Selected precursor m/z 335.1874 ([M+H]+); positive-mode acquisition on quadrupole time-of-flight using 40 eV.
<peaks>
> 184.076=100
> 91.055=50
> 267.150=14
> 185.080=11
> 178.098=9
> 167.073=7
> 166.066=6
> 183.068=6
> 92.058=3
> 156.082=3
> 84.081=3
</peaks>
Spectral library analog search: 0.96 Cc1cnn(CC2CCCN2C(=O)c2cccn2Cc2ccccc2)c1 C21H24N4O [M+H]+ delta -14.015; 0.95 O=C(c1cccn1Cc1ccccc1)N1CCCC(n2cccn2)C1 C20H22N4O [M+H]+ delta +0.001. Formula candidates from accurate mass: C20H22N4O (+2.3 ppm), C16H27FO6 (+2.9 ppm), C16H30O5S (-3.8 ppm), C15H28FN2O3P (-6.1 ppm), C18H32Cl2O (-8.7 ppm); 31 CHNOPSFCl formulas within 10 ppm. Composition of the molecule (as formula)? C20H22N4O. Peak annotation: 267.150 C17H19N2O+; 184.076 C12H10NO+; 91.055 C7H7+. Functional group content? amide, benzene ring, pyrrolidine, pyrazole. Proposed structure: O=C(c1cccn1Cc1ccccc1)N1CCCC1Cn1cccn1.
